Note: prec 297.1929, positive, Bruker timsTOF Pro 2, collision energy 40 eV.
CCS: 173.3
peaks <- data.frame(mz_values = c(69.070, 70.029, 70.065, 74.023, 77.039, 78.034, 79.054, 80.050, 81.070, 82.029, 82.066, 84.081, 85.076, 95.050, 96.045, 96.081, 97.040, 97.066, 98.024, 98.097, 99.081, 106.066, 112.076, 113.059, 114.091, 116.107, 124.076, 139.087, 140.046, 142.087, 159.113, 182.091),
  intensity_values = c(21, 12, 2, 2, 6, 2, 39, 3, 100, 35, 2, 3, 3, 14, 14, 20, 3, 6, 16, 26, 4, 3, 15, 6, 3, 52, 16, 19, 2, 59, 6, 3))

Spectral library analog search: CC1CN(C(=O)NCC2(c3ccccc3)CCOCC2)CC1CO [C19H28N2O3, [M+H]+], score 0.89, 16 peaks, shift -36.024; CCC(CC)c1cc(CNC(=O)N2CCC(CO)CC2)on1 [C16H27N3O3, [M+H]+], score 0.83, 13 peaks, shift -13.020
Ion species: [M+H]+
Formula: C14H24N4O3
Compound: (3S,4S)-3-(hydroxymethyl)-4-methyl-N-{2-[3-(propan-2-yl)-1,2,4-oxadiazol-5-yl]ethyl}pyrrolidine-1-carboxamide
Proposed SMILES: CC(C)c1noc(CCNC(=O)N2CC(C)C(CO)C2)n1
